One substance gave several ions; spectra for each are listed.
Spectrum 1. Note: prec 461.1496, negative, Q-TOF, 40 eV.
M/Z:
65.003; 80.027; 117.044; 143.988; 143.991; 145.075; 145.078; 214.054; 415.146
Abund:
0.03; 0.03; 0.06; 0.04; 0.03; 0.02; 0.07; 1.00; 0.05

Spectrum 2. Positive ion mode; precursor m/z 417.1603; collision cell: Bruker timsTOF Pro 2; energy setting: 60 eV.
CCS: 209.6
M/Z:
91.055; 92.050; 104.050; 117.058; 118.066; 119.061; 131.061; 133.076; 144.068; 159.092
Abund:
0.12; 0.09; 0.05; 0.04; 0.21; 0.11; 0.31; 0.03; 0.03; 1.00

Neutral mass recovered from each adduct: 416.1514 from 461.1496 as [M+HCOO]-, 416.1530 from 417.1603 as [M+H]+.
1. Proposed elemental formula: C20H24N4O4S
2. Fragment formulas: from the [M+H]+ precursor, 159.092 C10H11N2+, 144.068 C9H8N2+, 131.061 C8H7N2+, 119.061 C7H7N2+, 92.050 C6H6N+
3. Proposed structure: CCn1c(CNC(=O)c2cc(S(=O)(=O)N3CCCC3)c(C)o2)nc2ccccc21
